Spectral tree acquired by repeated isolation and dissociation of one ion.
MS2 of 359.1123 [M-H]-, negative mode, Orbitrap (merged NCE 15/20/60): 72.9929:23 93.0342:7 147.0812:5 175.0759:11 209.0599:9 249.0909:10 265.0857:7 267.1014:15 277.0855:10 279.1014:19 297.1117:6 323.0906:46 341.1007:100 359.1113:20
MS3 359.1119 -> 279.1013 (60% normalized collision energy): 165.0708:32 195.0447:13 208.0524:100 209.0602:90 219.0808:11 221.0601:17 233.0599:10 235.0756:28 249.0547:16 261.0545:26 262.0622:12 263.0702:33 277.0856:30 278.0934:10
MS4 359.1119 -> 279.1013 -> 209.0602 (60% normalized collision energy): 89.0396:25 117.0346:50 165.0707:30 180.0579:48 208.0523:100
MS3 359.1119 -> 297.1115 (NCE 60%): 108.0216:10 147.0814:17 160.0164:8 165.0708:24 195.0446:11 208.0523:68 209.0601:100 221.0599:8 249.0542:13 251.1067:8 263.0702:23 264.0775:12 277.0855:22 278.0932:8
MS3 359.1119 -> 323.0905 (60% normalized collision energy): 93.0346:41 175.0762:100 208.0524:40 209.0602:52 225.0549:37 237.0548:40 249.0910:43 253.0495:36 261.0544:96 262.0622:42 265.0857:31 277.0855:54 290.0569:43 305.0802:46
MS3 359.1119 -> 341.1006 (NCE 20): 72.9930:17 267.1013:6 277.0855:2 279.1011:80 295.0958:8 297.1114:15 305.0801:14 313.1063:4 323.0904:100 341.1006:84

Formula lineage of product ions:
C19H19O7- -(CH4O4)-> C18H15O3-
C19H19O7- -(CH2O3)-> C18H17O4-
C19H19O7- -(H4O2)-> C19H15O5-
C19H19O7- -(H2O)-> C19H17O6-
Best-fit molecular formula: C19H20O7. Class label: Benzenoids > Tetralins. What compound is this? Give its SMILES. CC1CC(=O)C2C(O)(C1)CC(O)C13OC21C(=O)c1cccc(O)c1C3O.
